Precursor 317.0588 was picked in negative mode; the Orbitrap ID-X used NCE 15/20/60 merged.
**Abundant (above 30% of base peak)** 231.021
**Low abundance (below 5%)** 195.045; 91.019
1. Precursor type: [M-H]-
2. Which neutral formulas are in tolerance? C17H15ClO4 (+0.6 ppm), C18H11ClN4 (-3.6 ppm), C18H16ClFS (+4.9 ppm); 38 CHNOPSFCl formulas within 5 ppm
3. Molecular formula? C17H15ClO4
4. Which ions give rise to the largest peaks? 231.021 C13H8ClO2-
5. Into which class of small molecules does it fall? Benzene and substituted derivatives / Benzophenones
6. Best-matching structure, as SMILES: CC(C)(Oc1ccc(C(=O)c2ccc(Cl)cc2)cc1)C(=O)O
7. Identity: Fenofibric acid
